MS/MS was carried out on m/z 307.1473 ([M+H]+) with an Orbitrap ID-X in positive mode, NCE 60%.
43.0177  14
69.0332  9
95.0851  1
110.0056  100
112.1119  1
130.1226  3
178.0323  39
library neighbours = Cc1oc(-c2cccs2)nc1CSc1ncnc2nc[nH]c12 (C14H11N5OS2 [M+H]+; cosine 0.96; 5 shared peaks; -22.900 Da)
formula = C16H22N2O2S
fragments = 178.0323 C9H8NOS+, 69.0332 C4H5O+, 43.0177 C2H3O+
smiles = Cc1oc(-c2cccs2)nc1CN1CCCC(CCO)C1
